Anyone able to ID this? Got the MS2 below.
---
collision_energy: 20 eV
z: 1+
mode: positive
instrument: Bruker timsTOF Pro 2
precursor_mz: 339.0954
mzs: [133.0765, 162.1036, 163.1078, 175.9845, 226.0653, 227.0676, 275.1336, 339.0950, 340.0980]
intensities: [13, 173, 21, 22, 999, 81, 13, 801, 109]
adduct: [M+H]+
formula: C14H18N4O2S2
smiles: Cc1nc(C)c(S(=O)(=O)N2CCC(c3ncccn3)CC2)s1
